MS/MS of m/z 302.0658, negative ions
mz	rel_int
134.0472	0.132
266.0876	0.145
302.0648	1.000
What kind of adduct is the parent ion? [M+Cl]-. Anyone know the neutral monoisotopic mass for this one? 267.0968. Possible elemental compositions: C10H21NO3S2 (+0.4 ppm), C10H13N5O4 (-1.3 ppm), C10H19ClFN3S (-3.1 ppm); 8 CHNOPSFCl formulas within 5 ppm. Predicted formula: C10H13N5O4. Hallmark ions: 134.0472 = deprotonated adenine. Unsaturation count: 7. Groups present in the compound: alcohol, imidazole, pyrimidine. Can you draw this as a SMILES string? Nc1ncnc2c1ncn2C1OC(CO)C(O)C1O. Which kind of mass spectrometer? Orbitrap ID-X. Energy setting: merged NCE 15/20/60.
